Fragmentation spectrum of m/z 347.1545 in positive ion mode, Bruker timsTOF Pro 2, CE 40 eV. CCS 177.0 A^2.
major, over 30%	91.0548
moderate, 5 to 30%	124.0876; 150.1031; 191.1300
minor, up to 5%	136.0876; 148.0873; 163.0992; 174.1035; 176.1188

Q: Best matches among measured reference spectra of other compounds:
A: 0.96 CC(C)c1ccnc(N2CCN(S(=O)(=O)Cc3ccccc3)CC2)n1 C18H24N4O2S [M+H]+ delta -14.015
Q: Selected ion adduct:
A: [M+H]+
Q: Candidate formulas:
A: C17H22N4O2S (+2.5 ppm), C9H27ClN8S2 (-4.7 ppm), C10H25ClFN6O2P (+6.7 ppm); 69 CHNOPSFCl formulas within 10 ppm
Q: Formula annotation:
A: C17H22N4O2S
Q: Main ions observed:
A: 150.1031 C8H12N3+; 124.0876 C6H10N3+; 91.0548 C7H7+
Q: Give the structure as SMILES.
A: Cc1cnc(N2CCN(S(=O)(=O)Cc3ccccc3)CC2)nc1C
